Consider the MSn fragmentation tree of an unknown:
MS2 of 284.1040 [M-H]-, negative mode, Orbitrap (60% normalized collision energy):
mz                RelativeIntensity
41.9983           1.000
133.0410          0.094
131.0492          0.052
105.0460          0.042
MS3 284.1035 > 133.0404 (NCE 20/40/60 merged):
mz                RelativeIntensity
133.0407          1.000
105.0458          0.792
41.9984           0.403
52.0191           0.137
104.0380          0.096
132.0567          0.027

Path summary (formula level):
C15H14N3O3- -(C8H9NO2)-> C7H5N2O-
Suggest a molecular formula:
C15H15N3O3
Structure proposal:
O=C(Nc1ccc(-c2noc(=O)[nH]2)cc1)C1CC=CCC1
